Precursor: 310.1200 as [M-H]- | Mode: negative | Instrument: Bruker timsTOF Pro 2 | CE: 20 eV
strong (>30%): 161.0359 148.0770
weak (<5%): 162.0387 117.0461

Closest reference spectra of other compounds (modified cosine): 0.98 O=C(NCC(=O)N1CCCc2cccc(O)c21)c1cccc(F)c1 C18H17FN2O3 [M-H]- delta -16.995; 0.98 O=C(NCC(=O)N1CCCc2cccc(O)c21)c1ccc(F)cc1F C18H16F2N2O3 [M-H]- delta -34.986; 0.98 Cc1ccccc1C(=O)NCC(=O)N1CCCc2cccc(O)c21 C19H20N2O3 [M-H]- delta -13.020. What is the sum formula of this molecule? C17H17N3O3. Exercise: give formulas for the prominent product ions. 161.0359 C8H5N2O2-, 148.0770 C9H10NO-, 117.0461 C7H5N2-. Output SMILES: O=C(NCC(=O)N1CCCc2cccc(O)c21)c1cccnc1. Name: N-[2-(8-hydroxy-1,2,3,4-tetrahydroquinolin-1-yl)-2-oxoethyl]pyridine-3-carboxamide.
